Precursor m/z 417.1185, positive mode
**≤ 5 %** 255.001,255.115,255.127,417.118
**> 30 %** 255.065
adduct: [M+H]+
neutral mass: 416.1107
formula: C21H20O9
fragments: 255.065 C15H11O4+
class: Isoflavonoid O-glycosides
smiles: O=c1c(-c2ccc(O)cc2)coc2cc(OC3OC(CO)C(O)C(O)C3O)ccc12
name: Daidzin
reported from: Glycine max, Pueraria montana, Trifolium pratense and others
instrument: Orbitrap ID-X
collision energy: NCE 15
